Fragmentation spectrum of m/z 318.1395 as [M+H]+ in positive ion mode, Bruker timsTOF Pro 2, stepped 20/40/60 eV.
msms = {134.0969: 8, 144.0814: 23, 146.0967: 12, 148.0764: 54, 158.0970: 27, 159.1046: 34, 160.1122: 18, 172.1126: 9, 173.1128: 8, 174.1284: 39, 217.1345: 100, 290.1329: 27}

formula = C15H19N5OS
fragments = 217.1345 C13H17N2O+, 174.1284 C12H16N+, 172.1126 C12H14N+, 160.1122 C11H14N+, 159.1046 C11H13N+, 158.0970 C11H12N+, 146.0967 C10H12N+, 144.0814 C10H10N+
name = 2-[3-(dimethylamino)phenyl]-N-(1,2,3-thiadiazol-5-yl)pyrrolidine-1-carboxamide
smiles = CN(C)c1cccc(C2CCCN2C(=O)Nc2cnns2)c1
